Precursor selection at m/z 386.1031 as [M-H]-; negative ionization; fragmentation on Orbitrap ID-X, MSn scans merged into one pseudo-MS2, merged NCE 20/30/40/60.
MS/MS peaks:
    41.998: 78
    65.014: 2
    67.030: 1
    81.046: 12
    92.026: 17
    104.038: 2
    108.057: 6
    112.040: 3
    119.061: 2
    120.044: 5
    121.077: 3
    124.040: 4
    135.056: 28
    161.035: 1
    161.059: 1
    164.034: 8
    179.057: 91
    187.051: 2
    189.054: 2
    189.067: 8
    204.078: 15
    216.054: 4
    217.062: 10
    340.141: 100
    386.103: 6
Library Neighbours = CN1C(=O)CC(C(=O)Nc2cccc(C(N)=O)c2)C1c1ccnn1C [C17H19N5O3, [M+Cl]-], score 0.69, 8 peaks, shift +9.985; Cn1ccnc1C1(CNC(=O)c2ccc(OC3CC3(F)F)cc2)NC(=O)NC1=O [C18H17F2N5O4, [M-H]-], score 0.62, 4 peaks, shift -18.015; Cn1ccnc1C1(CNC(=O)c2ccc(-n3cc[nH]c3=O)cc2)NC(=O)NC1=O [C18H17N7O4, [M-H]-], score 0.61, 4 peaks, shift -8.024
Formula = C18H18ClN5O3
Precursor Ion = C18H17ClN5O3-
Diagnostic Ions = 41.998 = cyanate
Rdbe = 12
Smiles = Clc1ccc(C2CC2C(=O)NCC2(c3nccn3C)NC(=O)NC2=O)cc1
